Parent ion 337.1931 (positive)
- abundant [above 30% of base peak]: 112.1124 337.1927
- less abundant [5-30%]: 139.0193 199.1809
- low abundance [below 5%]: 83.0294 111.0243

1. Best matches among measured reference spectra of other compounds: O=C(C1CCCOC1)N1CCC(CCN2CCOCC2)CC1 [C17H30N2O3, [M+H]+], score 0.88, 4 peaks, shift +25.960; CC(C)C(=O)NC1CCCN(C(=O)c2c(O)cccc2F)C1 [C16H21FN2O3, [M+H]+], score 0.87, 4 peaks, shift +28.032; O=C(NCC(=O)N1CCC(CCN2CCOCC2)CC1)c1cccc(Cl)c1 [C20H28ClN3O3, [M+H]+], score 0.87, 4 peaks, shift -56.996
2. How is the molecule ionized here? [M+H]+
3. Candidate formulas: C18H25FN2O3 (+2.7 ppm), C10H24N8O5 (-3.4 ppm), C17H33ClO2S (-9.4 ppm); 33 CHNOPSFCl formulas within 10 ppm
4. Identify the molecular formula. C18H25FN2O3
5. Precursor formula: C18H26FN2O3+
6. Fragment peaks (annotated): 199.1809 C11H23N2O+; 139.0193 C7H4FO2+; 112.1124 C7H14N+
7. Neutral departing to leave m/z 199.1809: C7H3FO2
8. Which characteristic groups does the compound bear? amide; phenol; tertiary amine; benzene ring; piperidine; morpholine; aryl fluoride
9. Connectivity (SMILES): O=C(c1cc(F)ccc1O)N1CCC(CCN2CCOCC2)CC1
10. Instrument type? Bruker timsTOF Pro 2
11. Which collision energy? 20/40/60 eV combined
12. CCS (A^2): 173.5
